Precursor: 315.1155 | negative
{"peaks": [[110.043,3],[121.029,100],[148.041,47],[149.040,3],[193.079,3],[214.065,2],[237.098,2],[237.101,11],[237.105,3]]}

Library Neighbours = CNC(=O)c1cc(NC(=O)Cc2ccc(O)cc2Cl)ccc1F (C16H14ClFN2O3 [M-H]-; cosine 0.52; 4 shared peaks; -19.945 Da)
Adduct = [M-H]-
Candidate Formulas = C17H17FN2O3 (+1.4 ppm), C12H21ClN6S (-2.9 ppm), C17H20ClF3 (+7.0 ppm), C11H26Cl2N4S (-8.7 ppm); 52 CHNOPSFCl formulas within 10 ppm
Formula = C17H17FN2O3
Groups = amide, benzene ring, aryl fluoride
Smiles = O=C(COc1ccccc1F)NCCNC(=O)c1ccccc1
Instrument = Bruker timsTOF Pro 2
Collision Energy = 20 eV
Ccs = 175.8
